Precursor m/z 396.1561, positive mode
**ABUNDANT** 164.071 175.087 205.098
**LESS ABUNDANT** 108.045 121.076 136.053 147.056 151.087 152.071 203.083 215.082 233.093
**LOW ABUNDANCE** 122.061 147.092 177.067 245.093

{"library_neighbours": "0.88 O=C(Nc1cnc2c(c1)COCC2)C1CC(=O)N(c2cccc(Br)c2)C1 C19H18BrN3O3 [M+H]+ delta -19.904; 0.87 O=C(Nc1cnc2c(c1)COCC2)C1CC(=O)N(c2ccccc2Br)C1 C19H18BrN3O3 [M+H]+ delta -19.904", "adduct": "[M+H]+", "candidate_formulas": "C21H21N3O5 (+1.8 ppm), C11H19F6N7O2 (-4.1 ppm), C9H27ClFN9OS2 (+9.0 ppm); 128 CHNOPSFCl formulas within 10 ppm", "formula": "C21H21N3O5", "smiles": "N1(c2ccc3c(c2)OCCO3)CC(C(=O)Nc2cnc3c(c2)COCC3)CC1=O", "instrument": "Bruker timsTOF Pro 2", "collision_energy": "60 eV", "ccs": "201.2"}
